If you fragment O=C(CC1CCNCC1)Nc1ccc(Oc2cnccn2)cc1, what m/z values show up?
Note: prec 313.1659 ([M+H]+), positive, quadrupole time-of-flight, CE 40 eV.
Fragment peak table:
        Mass           RA   annotation
======================================
      80.050            5       C5H6N+
      82.066          100       C5H8N+
      83.050           14       C5H7O+
      93.058            3       C6H7N+
      98.097            3      C6H12N+
     126.092           25     C7H12NO+
     131.061            3
     158.072            7      C9H8N3+
     186.066            8    C10H8N3O+
     188.082            9   C10H10N3O+
Collision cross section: 187.3
